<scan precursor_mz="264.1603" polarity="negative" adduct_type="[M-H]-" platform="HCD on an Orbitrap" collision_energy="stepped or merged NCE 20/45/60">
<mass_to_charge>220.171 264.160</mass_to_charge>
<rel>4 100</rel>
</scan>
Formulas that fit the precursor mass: C15H23NO3 (-0.8 ppm), C8H23N7OS (-3.4 ppm), C8H20FN7O2 (+5.0 ppm); 6 CHNOPSFCl formulas within 5 ppm
So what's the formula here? C15H23NO3
Suggested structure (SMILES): O=C(O)CC1CCN(C(=O)C2CCC=CCC2)CC1
